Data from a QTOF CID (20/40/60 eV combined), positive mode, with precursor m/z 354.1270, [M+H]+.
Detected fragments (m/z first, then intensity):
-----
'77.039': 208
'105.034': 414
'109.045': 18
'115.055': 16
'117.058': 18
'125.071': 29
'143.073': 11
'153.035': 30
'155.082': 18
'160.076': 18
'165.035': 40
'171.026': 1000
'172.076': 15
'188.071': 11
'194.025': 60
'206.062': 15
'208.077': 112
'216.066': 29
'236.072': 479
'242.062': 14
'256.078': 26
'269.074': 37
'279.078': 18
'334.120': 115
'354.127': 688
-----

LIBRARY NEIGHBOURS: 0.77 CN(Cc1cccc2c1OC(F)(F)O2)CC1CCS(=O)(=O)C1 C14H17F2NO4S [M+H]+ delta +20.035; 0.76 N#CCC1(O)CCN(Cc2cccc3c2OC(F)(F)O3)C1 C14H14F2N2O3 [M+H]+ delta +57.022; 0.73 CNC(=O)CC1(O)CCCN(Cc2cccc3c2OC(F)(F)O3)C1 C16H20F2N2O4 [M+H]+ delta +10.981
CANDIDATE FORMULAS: C11H23N5O4S2 (+1.6 ppm), C16H17F2N3O4 (+2.9 ppm), C13H17FN7O2P (+9.0 ppm); 82 CHNOPSFCl formulas within 10 ppm
FORMULA: C16H17F2N3O4
FRAGMENTS: 236.072 C12H11FNO3+; 171.026 C8H5F2O2+; 105.034 C7H5O+
DIAGNOSTIC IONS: 77.039 = phenyl
RDBE: 9
GROUPS: tertiary amine; benzene ring; morpholine
SMILES: CCc1nnc(C2CN(Cc3cccc4c3OC(F)(F)O4)CCO2)o1
